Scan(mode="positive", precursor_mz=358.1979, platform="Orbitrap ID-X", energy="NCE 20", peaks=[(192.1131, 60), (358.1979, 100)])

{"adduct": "[M+H]+", "candidate_formulas": "C14H27ClF3N5 (-0.2 ppm), C22H25F2NO (+0.6 ppm), C17H23N7O2 (-2.0 ppm), C19H26F3NO2 (-2.6 ppm); 24 CHNOPSFCl formulas within 5 ppm", "formula": "C17H23N7O2", "fragments": "192.1131 C10H14N3O+", "groups": "amide, methoxy, pyrrolidine, pyrimidine", "smiles": "C(C1CC1)n1cc(C(=O)NCC2CC(OC)CN2c2ccncn2)nn1"}
